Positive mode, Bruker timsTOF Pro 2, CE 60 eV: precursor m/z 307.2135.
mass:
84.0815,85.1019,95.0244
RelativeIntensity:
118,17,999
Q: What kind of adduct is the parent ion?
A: [M+H]+
Q: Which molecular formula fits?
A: C16H26N4O2
Q: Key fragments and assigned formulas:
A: 95.0244 C4H3N2O+, 84.0815 C5H10N+
Q: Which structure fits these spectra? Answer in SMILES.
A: CC(C(=O)NC1CCN(C(=O)c2cn[nH]c2)CC1)C(C)(C)C
